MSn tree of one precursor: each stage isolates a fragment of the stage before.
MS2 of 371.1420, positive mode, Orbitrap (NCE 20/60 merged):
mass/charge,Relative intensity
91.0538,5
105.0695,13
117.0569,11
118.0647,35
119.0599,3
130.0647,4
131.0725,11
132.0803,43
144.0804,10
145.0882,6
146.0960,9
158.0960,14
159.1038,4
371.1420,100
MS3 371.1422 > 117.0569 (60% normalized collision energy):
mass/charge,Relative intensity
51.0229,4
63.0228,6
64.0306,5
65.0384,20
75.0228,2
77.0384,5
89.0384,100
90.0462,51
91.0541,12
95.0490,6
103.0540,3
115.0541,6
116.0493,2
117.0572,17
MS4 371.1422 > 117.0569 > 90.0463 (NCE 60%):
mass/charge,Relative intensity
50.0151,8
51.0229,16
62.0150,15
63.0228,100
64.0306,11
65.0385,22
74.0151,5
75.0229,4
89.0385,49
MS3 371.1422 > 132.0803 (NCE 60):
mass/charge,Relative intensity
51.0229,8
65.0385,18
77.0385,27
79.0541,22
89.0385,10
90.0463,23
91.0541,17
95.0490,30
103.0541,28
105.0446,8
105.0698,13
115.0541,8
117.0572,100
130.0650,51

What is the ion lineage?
C20H23N2O3S+ -(C12H16NO3S)-> C8H7N+ -(CHN)-> C7H6+
C20H23N2O3S+ -(C11H13NO3S)-> C9H10N+
- What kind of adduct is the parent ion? [M+H]+
- What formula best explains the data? C20H22N2O3S
- SMILES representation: Cc1ccc(N2C(=O)N(c3cccc(C)c3C)C3CS(=O)(=O)CC32)cc1
